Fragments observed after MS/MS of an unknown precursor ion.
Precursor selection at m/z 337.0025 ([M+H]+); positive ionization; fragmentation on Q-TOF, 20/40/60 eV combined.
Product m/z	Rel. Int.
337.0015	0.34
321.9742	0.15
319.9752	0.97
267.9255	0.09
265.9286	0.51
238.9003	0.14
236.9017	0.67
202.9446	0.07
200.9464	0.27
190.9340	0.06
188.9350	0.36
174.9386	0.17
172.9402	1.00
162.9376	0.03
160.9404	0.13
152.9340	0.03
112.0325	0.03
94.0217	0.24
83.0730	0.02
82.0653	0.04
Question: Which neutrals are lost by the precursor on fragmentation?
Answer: H3N (ammonia) to 319.9752
Question: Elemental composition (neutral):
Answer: C11H14BrFN2O2S
Question: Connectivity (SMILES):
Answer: NC1CCN(S(=O)(=O)c2ccc(F)cc2Br)CC1
